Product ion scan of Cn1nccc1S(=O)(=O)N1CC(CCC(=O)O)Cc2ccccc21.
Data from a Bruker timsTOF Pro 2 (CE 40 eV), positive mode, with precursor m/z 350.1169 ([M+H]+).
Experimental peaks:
83.060 161 C4H7N2+
118.065 53 C8H8N+
130.066 132 C9H8N+
131.073 109 C9H9N+
132.081 359 C9H10N+
142.066 59 C10H8N+
142.078 44 C11H10+
143.073 127 C10H9N+
144.081 999 C10H10N+
146.096 37 C10H12N+
147.023 131
158.097 59 C11H12N+
186.097 266
204.102 106 C12H14NO2+
205.110 383 C12H15NO2+
224.119 183
CCS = 170.8
